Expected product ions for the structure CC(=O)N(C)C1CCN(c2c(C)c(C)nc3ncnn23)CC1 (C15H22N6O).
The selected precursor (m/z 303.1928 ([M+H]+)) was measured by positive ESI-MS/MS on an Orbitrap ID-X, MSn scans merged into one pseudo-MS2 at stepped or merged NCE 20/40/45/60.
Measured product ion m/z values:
[54.0337, 0.07] [C3H4N+]
[56.0494, 0.15] [C3H6N+]
[67.0541, 0.10] [C5H7+]
[68.0493, 0.06] [C4H6N+]
[70.0650, 0.47] [C4H8N+]
[81.0445, 0.06]
[82.0398, 0.04]
[93.0445, 0.03]
[109.0507, 0.40]
[112.0755, 0.10] [C6H10NO+]
[134.0710, 0.04]
[140.1068, 0.42] [C8H14NO+]
[160.0616, 0.10] [C7H6N5+]
[176.0930, 0.98] [C8H10N5+]
[230.1399, 0.15] [C12H16N5+]
[303.1930, 1.00] [C15H23N6O+]
